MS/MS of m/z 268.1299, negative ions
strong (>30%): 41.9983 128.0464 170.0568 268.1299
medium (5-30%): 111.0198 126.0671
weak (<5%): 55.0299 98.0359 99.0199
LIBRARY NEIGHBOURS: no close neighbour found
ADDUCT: [M-H]-
CANDIDATE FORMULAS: C10H21F2N3OS (-0.6 ppm), C12H19N3O4 (-1.4 ppm), C12H25ClFNS (-3.2 ppm), C13H20FN3S (+3.6 ppm); 5 CHNOPSFCl formulas within 5 ppm
FORMULA: C12H19N3O4
SMILES: C1(O)(CC(=O)NCCc2nc(=O)o[nH]2)CCCCC1
INSTRUMENT: Orbitrap ID-X, MSn scans merged into one pseudo-MS2
COLLISION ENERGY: NCE 20/30/40/60 merged
